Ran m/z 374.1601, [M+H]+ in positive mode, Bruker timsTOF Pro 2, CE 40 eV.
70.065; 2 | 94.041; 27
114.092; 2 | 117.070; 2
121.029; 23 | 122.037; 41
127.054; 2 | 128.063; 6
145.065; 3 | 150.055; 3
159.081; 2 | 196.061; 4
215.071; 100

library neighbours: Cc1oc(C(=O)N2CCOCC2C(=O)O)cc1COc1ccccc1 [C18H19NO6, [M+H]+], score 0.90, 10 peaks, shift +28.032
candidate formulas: C20H23NO6 (+0.8 ppm), C16H22F3N5S (-5.3 ppm), C11H28N5O5PS (-5.5 ppm), C14H28ClNO8 (+6.6 ppm); 73 CHNOPSFCl formulas within 10 ppm
formula: C20H23NO6
fragments: 215.071 C13H11O3+, 122.037 C7H6O2+, 94.041 C6H6O+
groups: carboxylic acid; amide; benzene ring; furan
name: 2-{1-[5-methyl-4-(phenoxymethyl)furan-2-yl]-N-(oxan-4-yl)formamido}acetic acid
smiles: c1cccc(OCc2cc(C(=O)N(CC(=O)O)C3CCOCC3)oc2C)c1
